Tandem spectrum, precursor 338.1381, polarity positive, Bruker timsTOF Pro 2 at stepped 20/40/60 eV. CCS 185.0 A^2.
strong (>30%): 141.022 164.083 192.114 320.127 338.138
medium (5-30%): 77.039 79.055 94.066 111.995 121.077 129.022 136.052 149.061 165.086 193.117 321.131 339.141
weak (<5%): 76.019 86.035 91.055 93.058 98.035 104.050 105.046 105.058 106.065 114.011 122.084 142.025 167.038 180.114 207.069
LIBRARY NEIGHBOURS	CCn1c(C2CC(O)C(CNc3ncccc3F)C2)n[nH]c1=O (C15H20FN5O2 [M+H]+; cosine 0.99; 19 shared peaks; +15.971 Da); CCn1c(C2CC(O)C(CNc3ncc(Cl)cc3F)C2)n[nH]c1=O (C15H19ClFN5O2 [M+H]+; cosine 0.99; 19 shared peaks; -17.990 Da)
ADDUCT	[M+H]+
NEUTRAL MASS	337.1306
CANDIDATE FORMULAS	C15H20ClN5O2 (+0.8 ppm), C16H15N7O2 (+6.2 ppm), C12H24ClN5O2S (-9.2 ppm); 56 CHNOPSFCl formulas within 10 ppm
FORMULA	C15H20ClN5O2
FRAGMENTS	320.127 C15H19ClN5O+; 141.022 C6H6ClN2+; 129.022 C5H6ClN2+; 111.995 C5H3ClN+; 94.066 C6H8N+
SMILES	C(Nc1ccc(Cl)cn1)C1CC(c2n[nH]c(=O)n2CC)CC1O
